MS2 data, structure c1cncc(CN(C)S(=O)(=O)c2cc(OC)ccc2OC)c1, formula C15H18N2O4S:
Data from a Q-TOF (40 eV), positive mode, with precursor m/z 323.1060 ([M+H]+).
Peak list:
- Major, >30%: 121.0768 [C7H9N2+]	107.0614 [C6H7N2+]	93.0583 [C6H7N+]	92.0506 [C6H6N+]
- Moderate, 5-30%: 79.0427 [C5H5N+]	94.0660 [C6H8N+]	80.0504 [C5H6N+]	214.0863
- Minor, <5%: 229.1100	77.0396 [C6H5+]	109.0654 [C7H9O+]	123.0445 [C7H7O2+]	293.0601 [C13H13N2O4S+]	104.0504 [C7H6N+]	138.0676 [C8H10O2+]
